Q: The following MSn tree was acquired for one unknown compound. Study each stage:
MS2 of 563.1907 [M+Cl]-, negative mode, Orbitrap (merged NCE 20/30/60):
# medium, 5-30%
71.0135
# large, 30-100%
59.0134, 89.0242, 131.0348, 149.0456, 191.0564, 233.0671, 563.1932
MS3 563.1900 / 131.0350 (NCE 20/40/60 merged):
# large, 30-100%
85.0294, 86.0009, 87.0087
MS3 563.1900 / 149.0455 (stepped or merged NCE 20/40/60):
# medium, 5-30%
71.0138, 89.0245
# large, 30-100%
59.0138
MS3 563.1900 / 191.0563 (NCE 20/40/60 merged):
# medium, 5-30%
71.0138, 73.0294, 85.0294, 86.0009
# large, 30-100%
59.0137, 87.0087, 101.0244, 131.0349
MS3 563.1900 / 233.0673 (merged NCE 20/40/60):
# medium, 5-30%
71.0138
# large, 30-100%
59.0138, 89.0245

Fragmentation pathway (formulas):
C25H36ClO12-, minus C20H29ClO8 gives C5H7O4-
C25H36ClO12-, minus C20H27ClO7 gives C5H9O5-
C25H36ClO12-, minus C18H25ClO6 gives C7H11O6-
C25H36ClO12-, minus C16H23ClO5 gives C9H13O7-
Empirical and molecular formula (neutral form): C25H36O12. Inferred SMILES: OCC=CC#CC#CC=CCCC(CCO)OC1OC(CO)C(O)C(O)C1OC1OCC(O)C(O)C1O. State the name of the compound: Coreoside b.
